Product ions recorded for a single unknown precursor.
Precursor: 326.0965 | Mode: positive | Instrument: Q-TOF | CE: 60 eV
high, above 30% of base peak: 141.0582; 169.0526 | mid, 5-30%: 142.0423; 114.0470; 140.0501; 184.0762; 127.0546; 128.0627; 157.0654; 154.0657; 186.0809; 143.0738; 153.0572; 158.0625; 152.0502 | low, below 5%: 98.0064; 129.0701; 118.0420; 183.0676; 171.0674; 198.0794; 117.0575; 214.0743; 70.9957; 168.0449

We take [M+H]+, so the intact neutral weighs 326.0965 - 1.0073 = 325.0892 Da.
formula_candidates=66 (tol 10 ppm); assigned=C17H15N3O2S; error=+2.2 ppm; rdbe=12
Reading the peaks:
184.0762 C12H10NO+, loss of C5H6N2OS
169.0526 C11H7NO+, loss of C6H9N2OS
154.0657 C11H8N+, loss of C6H8N2O2S
141.0582 C10H7N+, loss of C7H9N2O2S
140.0501 C10H6N+, loss of C7H10N2O2S
Fragment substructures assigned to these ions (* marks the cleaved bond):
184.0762 *c1cncc(-c2ccc(OC)cc2)c1
169.0526 *Oc1ccc(-c2cncc(*)c2)cc1
154.0657 *c1ccc(-c2cncc(*)c2)cc1
Compound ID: 5-(4-methoxyphenyl)-N-[(1,3-thiazol-4-yl)methyl]pyridine-3-carboxamide; molecular formula C17H15N3O2S; SMILES c1(CNC(=O)c2cncc(-c3ccc(OC)cc3)c2)cscn1
